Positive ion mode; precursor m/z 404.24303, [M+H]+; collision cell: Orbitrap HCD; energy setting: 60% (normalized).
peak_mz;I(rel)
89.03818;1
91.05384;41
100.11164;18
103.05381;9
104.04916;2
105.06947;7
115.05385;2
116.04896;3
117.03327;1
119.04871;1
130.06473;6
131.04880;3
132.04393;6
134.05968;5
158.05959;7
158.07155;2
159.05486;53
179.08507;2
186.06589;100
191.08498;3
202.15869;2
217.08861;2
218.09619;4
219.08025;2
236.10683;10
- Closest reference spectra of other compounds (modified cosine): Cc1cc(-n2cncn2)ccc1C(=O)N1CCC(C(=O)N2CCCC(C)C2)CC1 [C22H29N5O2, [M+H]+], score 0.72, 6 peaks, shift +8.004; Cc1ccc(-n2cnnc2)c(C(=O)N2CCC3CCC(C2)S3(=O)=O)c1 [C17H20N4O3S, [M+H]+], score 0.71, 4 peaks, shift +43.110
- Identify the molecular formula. C24H29N5O
- Substructures: amide, tertiary amine, benzene ring, piperidine
- Connectivity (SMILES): CC1CCN(C(CNC(=O)c2ccccc2Cn2cncn2)c2ccccc2)CC1
